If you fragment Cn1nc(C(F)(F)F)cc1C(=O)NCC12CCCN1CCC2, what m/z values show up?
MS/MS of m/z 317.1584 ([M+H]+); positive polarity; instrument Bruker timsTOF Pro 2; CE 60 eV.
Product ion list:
70.066 3 C4H8N+
77.039 3
79.055 5 C6H7+
80.050 7
81.070 8 C6H9+
82.066 9 C5H8N+
83.074 6 C5H9N+
93.071 2
94.066 6
95.086 8 C7H11+
96.081 89 C6H10N+
108.081 7 C7H10N+
110.097 54 C7H12N+
122.097 8 C8H12N+
124.113 100 C8H14N+
177.028 26 C6H4F3N2O+
